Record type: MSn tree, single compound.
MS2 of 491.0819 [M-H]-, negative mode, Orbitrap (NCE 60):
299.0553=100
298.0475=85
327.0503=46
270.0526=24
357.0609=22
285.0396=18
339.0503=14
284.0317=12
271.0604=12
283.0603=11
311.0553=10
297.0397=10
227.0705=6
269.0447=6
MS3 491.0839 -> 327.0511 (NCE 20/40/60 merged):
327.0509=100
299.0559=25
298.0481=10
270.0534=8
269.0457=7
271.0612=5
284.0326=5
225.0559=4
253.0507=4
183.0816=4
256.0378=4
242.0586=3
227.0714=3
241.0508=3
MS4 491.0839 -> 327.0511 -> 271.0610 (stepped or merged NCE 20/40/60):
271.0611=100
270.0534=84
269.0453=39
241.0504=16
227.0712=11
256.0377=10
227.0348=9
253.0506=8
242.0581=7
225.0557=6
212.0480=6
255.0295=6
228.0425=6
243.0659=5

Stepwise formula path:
C22H19O13- -(C5H8O6)-> C17H11O7- -(C2O2)-> C15H11O5-
Question: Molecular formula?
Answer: C22H20O13
Question: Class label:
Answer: Benzenoids > Anthracenes
Question: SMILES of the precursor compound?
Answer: Cc1c(C(=O)O)c(O)cc2c1C(=O)c1c(O)c(C3OC(CO)C(O)C(O)C3O)c(O)c(O)c1C2=O
Question: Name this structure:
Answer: Carminic acid
